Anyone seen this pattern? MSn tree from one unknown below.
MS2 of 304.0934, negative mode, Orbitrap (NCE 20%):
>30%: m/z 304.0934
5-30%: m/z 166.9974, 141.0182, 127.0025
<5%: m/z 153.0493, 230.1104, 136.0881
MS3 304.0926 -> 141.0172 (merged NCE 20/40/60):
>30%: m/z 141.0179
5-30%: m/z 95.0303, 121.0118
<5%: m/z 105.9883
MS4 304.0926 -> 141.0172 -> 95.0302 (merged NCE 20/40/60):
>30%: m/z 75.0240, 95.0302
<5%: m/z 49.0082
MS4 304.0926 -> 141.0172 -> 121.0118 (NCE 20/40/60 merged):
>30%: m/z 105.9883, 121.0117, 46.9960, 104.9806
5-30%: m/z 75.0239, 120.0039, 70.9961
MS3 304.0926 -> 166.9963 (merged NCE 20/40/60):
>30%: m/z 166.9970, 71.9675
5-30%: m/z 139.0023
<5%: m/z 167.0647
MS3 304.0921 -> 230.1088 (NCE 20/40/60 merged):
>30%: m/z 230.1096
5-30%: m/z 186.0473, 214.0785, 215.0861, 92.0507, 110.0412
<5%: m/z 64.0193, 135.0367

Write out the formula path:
C15H15FN3OS- -(C8H9N3O)-> C7H6FS- -(CH2S)-> C6H4F-
C15H15FN3OS- -(C8H9N3O)-> C7H6FS- -(FH)-> C7H5S-
ADDUCT	[M-H]-
FORMULA	C15H16FN3OS
SMILES	C1CCc2nn(C)c(NC(=O)CSc3ccc(F)cc3)c21
